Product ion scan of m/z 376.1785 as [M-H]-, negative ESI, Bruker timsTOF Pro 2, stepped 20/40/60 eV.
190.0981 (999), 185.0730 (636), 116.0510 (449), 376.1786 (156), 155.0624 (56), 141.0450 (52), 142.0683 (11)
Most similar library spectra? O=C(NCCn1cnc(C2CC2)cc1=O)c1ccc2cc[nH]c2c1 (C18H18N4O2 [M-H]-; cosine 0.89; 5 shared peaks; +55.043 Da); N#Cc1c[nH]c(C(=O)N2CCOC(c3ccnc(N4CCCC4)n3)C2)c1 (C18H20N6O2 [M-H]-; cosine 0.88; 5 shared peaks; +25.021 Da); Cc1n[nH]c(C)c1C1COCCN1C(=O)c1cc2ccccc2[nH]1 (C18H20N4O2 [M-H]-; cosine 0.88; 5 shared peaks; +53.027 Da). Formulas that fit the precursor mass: C21H23N5O2 (+1.6 ppm), C18H29F2NO3S (+5.7 ppm), C19H22F3N5 (+8.1 ppm); 61 CHNOPSFCl formulas within 10 ppm. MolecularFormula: C21H23N5O2. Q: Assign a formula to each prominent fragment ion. 190.0981 C10H12N3O-, 185.0730 C11H9N2O-, 155.0624 C10H7N2-, 141.0450 C9H5N2-, 116.0510 C8H6N-. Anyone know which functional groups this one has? amide, benzene ring, indole, morpholine, pyrrolidine, pyrimidine. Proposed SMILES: c1ccc2cc(C(=O)N3CCOC(c4ccnc(N5CCCC5)n4)C3)[nH]c2c1.
